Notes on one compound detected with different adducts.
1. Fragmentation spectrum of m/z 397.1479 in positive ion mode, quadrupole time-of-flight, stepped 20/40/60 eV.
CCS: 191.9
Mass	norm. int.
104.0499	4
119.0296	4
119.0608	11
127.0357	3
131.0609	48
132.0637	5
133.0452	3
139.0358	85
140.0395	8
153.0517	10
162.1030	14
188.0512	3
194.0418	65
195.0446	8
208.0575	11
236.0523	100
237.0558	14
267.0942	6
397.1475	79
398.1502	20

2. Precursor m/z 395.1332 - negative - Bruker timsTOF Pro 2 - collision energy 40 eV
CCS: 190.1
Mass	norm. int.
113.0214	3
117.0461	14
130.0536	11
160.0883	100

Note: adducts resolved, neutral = 396.1406 from 397.1479 as [M+H]+; 396.1405 from 395.1332 as [M-H]-.
1. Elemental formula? C21H18F2N4O2
2. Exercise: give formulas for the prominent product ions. from the [M-H]- precursor, 160.0883 C9H10N3-, 130.0536 C8H6N2-, 117.0461 C7H5N2-, 113.0214 C6H3F2-
3. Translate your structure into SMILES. CN(Cc1nc2ccccc2[nH]1)C(=O)CCc1ncc(-c2c(F)cccc2F)o1
